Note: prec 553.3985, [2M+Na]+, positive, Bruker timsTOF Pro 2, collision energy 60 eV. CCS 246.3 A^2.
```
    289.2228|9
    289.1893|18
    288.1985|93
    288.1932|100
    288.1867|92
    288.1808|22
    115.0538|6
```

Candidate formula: C16H27NO2
Unsaturation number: 4
Structure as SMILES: N(CC(C)(C)C)(CC(C)(C)C)C(=O)c1occc1C
